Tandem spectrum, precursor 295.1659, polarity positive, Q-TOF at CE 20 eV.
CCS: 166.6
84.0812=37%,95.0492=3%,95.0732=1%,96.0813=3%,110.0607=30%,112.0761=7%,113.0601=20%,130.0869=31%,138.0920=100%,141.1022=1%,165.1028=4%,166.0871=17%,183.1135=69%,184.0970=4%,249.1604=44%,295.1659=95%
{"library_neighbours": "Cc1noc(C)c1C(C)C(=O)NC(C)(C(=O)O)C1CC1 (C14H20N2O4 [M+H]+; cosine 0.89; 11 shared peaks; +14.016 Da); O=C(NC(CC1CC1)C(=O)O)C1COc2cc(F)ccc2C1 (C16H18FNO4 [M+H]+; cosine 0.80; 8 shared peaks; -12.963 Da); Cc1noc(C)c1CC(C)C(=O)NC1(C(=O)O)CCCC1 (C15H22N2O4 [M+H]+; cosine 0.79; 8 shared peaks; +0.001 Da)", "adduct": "[M+H]+", "candidate_formulas": "C15H28ClFS (+0.7 ppm), C15H22N2O4 (+2.3 ppm), C13H27O5P (-3.4 ppm), C8H19FN8O3 (+7.5 ppm), C14H25F2O2P (+8.8 ppm); 21 CHNOPSFCl formulas within 10 ppm", "formula": "C15H22N2O4", "smiles": "c1(CC(C)C(=O)NC(C)(C(=O)O)C2CC2)c(C)noc1C", "name": "2-cyclopropyl-2-{2-[(3,5-dimethyl-1,2-oxazol-4-yl)methyl]propanamido}propanoic acid"}
